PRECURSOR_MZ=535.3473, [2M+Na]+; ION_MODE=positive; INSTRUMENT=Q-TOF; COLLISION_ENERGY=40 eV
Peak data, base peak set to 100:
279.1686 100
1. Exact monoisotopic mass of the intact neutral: 256.1787
2. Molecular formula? C13H24N2O3
3. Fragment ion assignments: 279.1686 C13H24N2NaO3+
